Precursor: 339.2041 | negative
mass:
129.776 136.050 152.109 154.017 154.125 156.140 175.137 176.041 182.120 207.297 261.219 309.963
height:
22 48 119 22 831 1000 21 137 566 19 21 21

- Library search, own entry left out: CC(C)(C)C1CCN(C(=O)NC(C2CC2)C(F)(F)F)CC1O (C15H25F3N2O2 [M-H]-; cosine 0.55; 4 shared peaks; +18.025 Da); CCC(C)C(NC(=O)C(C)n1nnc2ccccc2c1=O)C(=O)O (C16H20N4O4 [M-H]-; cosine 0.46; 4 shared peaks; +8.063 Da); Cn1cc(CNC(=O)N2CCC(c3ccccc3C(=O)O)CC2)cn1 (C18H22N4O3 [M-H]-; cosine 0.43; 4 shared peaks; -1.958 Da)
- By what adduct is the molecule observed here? [M+HCOO]-
- Exact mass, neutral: 294.2056
- Composition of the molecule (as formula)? C15H26N4O2
- Structure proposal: Cn1cc(CNC(=O)NC(C)(CO)C2CCCCC2)cn1
- Instrument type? Bruker timsTOF Pro 2
- Energy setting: 40 eV
- Collision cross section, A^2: 184.2
